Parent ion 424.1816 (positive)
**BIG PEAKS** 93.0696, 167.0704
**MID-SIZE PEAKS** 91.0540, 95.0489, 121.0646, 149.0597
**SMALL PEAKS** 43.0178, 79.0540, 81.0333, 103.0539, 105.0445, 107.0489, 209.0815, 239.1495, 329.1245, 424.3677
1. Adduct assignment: [M+NH4]+
2. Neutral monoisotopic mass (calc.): 406.1475
3. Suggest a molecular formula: C17H26O11
4. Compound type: Terpene glycosides
5. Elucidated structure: CC(=O)OC1(C)CC(O)C2(O)C=COC(OC3OC(CO)C(O)C(O)C3O)C12
6. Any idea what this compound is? 8-O-Acetylharpagide
7. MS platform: Orbitrap ID-X
8. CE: stepped or merged NCE 15/20/60
